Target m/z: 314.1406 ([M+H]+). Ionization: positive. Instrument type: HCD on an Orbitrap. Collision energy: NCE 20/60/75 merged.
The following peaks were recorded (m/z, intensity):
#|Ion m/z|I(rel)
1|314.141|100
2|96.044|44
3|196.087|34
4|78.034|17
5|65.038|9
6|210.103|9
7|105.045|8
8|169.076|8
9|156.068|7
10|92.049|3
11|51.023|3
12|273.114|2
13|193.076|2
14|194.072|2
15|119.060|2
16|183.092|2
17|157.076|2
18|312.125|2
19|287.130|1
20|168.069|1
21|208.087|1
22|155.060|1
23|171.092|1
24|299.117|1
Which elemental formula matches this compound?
C19H15N5
Top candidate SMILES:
c1ccc(-c2nc3c(c(-n4ccc5cnccc54)n2)CCC3)nc1
